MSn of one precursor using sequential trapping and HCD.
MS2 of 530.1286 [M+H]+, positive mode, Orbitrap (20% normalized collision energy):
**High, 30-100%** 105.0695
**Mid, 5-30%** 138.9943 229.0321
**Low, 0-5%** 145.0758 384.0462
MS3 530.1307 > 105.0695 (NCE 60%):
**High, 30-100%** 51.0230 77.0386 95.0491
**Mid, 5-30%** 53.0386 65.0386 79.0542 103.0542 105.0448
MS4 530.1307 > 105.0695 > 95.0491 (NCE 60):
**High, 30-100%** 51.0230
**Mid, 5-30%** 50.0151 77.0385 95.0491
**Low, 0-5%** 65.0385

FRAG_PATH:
C29H25ClN3O3S+ -(C21H16ClN3O3S)-> C8H9+
1. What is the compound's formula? C29H24ClN3O3S
2. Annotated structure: Cc1ccc(CN(Cc2ccc(-c3ccccc3S(=O)(=O)NC#N)cc2)C(=O)c2ccccc2Cl)cc1
